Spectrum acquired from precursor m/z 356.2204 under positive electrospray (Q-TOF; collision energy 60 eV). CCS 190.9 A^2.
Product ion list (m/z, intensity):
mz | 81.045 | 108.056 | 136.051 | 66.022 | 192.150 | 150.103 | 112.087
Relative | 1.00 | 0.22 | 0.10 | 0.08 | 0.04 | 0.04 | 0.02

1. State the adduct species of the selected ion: [M+H]+
2. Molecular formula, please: C18H25N7O
3. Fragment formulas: 136.051 C6H6N3O+, 108.056 C5H6N3+, 81.045 C4H5N2+
4. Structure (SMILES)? CNc1cnc(C(=O)N2CC(c3nc(C(C)C)n[nH]3)C(C3CC3)C2)cn1
